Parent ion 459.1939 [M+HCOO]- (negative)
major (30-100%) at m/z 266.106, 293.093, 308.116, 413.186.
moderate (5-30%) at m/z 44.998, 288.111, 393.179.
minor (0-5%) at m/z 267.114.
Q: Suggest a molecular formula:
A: C23H27FN2O4
Q: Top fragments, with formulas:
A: 413.186 C23H26FN2O4-; 308.116 C18H16N2O3-; 293.093 C17H13N2O3-; 288.111 C15H16N2O4-; 267.114 C16H15N2O2-
Q: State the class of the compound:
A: Benzoic acids and derivatives
Q: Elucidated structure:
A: CC(=O)Nc1c(F)cc(C(=O)NC2CCC(O)CC2)cc1OC(C)c1ccccc1
Q: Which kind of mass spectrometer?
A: Orbitrap ID-X
Q: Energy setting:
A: stepped or merged NCE 15/20/60
